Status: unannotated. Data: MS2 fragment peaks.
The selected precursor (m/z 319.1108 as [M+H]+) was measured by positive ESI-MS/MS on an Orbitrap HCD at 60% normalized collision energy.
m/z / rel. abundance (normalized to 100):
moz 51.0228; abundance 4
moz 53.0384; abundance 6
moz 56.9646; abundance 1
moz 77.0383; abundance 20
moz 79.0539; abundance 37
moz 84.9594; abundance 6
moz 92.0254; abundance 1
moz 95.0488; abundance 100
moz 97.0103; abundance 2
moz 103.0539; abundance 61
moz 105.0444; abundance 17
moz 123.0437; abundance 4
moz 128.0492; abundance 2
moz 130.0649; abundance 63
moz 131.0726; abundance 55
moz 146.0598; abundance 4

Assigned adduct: [M+H]+. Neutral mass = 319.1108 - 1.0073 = 318.1035 Da.
Tolerance 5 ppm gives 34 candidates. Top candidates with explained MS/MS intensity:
C16H18N2O3S -0.9 ppm, 98%
C10H19N6O2PS +2.3 ppm, 98%
C13H16F2N2O5 +2.5 ppm, 97%
C9H15FN8O2S +3.9 ppm, 98%
No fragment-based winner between C16H18N2O3S and C10H19N6O2PS; C16H18N2O3S is assigned (-0.9 ppm, RDBE 9).
Fragments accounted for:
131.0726 C9H9N+, loss of C7H10NO3S
130.0649 C9H8N+, loss of C7H11NO3S
103.0539 C8H7+, loss of C8H12N2O3S
95.0488 C6H7O+, loss of C10H12N2O2S
79.0539 C6H7+, loss of C10H12N2O3S
77.0383 C6H5+, loss of C10H14N2O3S; phenyl
What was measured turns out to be COc1ccccc1S(=O)(=O)NC1Cc2ccccc2C1N, i.e. C16H18N2O3S.
